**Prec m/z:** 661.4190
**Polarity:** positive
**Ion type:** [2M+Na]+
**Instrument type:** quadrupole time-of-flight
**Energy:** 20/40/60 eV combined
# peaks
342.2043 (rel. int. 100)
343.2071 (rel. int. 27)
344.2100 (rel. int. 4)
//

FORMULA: C19H29NO3
